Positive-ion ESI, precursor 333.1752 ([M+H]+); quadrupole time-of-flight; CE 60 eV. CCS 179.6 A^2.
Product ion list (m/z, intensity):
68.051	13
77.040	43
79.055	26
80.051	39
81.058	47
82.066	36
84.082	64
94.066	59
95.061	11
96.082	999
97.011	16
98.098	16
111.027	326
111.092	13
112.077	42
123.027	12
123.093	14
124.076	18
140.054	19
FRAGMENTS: 111.027 C6H7S+; 96.082 C6H10N+; 94.066 C6H8N+; 84.082 C5H10N+; 81.058 C5H7N+
FORMULA: C17H24N4OS
RDBE: 8
SMILES: Cc1cnn(CC2CCCN2CC(=O)NCCc2ccsc2)c1
NAME: 2-{2-[(4-methyl-1H-pyrazol-1-yl)methyl]pyrrolidin-1-yl}-N-[2-(thiophen-3-yl)ethyl]acetamide
